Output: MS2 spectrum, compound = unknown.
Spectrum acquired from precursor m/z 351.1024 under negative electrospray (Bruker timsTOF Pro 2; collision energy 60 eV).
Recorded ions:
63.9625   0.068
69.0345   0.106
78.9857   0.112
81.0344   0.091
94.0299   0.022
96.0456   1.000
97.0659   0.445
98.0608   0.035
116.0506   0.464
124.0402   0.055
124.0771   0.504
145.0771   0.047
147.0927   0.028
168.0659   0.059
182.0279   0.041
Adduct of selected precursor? [M-H]-
Mass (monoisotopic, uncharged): 352.1093
Ion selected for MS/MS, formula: C16H19N2O5S-
What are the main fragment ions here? 124.0771 C7H10NO-; 116.0506 C8H6N-; 97.0659 C6H9O-; 96.0456 C5H6NO-; 78.9857 CH3O2S-
Determine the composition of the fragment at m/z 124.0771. C7H10NO-
Write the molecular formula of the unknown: C16H20N2O5S
Calculate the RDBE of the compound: 8
Annotation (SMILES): CS(=O)(=O)N1CCN(C(=O)C2CC(C(=O)O)C2)Cc2ccccc21
